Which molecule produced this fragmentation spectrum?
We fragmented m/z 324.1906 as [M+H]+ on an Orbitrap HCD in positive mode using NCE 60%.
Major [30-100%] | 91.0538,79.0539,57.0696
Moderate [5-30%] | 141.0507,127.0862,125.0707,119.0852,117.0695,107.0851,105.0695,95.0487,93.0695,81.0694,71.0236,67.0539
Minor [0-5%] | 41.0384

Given [M+H]+, one obtains M = 324.1906 - 1.0073 = 323.1833 Da.
formula_candidates=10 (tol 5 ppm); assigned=C16H25N3O4; error=-3.7 ppm; rdbe=6
Peak-by-peak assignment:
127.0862 C6H11N2O+, loss of C10H15NO3
119.0852 C9H11+, loss of C7H15N3O4
91.0538 C7H7+, loss of C9H19N3O4
79.0539 C6H7+, loss of C10H19N3O4
57.0696 C4H9+, loss of C12H17N3O4; butyl cation
Fragment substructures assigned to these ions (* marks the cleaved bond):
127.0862 *c1nnc(C(C)(C)C)o1
57.0696 *C(C)(C)C
Verdict: CC(C)(C)c1nnc(C(=O)NCC2CCC3(CCOCC3)O2)o1 (formula C16H25N3O4).
